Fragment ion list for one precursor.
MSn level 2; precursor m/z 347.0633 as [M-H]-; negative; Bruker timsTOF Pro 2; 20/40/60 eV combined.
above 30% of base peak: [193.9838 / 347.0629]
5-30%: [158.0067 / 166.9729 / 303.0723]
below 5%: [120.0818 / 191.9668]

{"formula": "C17H17ClN2O2S", "smiles": "O=C(O)C1CC2CCC1N2Cc1nc(-c2cccc(Cl)c2)cs1"}
